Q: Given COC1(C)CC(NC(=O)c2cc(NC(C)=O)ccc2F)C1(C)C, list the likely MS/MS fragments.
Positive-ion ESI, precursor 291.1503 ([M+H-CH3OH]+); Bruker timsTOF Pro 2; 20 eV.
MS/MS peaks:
95.0855 <8>, 180.0463 <100>, 197.0723 <9>, 209.0743 <5>, 291.1503 <34>
Collision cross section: 166.7
